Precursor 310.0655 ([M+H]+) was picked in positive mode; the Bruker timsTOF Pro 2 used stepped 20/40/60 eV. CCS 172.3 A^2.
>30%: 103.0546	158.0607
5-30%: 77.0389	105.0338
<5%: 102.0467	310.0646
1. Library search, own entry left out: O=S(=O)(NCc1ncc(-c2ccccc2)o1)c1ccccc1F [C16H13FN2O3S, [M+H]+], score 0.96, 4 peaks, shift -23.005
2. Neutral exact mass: 309.0572
3. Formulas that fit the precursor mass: C16H11N3O2S (+3.3 ppm), C8H15F4N3OS2 (-3.4 ppm), C8H15N5O4S2 (+5.4 ppm), C17H12NO3P (+8.9 ppm); 66 CHNOPSFCl formulas within 10 ppm
4. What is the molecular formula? C16H11N3O2S
5. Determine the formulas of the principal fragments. 158.0607 C10H8NO+, 77.0389 C6H5+
6. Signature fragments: 77.0389 = phenyl
7. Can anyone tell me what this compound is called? 3-[(5-phenyl-1,3-oxazol-2-yl)methyl]-3H,4H-thieno[3,2-d]pyrimidin-4-one
8. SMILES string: O=c1c2sccc2ncn1Cc1ncc(-c2ccccc2)o1
